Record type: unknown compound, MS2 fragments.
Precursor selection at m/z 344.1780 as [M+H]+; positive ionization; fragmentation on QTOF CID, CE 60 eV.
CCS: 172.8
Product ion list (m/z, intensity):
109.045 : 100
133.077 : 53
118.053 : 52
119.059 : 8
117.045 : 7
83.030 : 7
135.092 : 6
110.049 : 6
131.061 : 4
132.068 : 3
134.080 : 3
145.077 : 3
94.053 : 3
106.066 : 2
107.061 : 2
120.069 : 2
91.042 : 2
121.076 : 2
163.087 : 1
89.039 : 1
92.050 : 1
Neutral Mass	343.1696
Precursor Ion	C19H23FN3O2+
Fragments	135.092 C8H11N2+, 132.068 C8H8N2+, 118.053 C7H6N2+, 117.045 C7H5N2+, 109.045 C7H6F+
Diagnostic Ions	109.045 = fluorobenzyl
Formula	C19H22FN3O2
Rdbe	10
Groups	amide, benzene ring, pyrimidine, aryl fluoride
Smiles	CC(Cc1ccccc1F)C(=O)NC1(c2ncccn2)CCOCC1
